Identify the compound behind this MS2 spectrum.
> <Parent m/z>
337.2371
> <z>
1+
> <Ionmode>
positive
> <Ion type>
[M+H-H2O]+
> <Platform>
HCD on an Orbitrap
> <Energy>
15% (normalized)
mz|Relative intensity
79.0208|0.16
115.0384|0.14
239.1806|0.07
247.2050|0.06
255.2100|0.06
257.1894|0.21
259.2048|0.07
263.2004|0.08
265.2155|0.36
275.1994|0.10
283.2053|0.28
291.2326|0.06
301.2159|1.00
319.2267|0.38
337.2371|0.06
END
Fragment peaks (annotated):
319.2267 C20H31O3+, 301.2159 C20H29O2+, 265.2155 C17H29O2+
Peak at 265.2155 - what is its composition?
C17H29O2+
Neutral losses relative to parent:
H2O (water) to 319.2267, H4O2 (two waters) to 301.2159
So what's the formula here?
C20H34O5
Which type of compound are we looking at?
Eicosanoids
Structural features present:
carboxylic acid, alcohol
In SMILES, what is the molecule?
CCCCCC(O)C=CC1C(O)CC(O)C1CC=CCCCC(=O)O
Proper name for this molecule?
(Z)-7-[(1R,3R,5S)-3,5-dihydroxy-2-[(E,3S)-3-hydroxyoct-1-enyl]cyclopentyl]hept-5-enoic acid
Where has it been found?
Larix sibirica, Homo sapiens, Allium sativum, Allium cepa and others
